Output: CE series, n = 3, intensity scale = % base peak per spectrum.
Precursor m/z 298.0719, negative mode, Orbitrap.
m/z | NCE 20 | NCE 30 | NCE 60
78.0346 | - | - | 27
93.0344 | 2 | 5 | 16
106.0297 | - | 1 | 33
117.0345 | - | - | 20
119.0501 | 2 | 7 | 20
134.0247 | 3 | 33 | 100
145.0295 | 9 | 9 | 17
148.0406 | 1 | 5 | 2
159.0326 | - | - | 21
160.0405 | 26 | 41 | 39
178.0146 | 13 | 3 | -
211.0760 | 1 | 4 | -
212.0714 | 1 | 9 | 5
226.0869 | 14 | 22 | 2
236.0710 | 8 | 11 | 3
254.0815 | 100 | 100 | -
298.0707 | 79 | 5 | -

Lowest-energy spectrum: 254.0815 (C15H12NO3-) on top. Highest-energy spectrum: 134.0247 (C7H4NO2-) on top.
ADDUCT	[M-H]-
FORMULA	C16H13NO5
NP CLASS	Alkaloids; Anthranilic acid alkaloids; Anthranillic acid derivatives
NAME	Avenanthramide A
SMILES	O=C(C=Cc1ccc(O)cc1)Nc1ccc(O)cc1C(=O)O
MAIN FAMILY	Poaceae
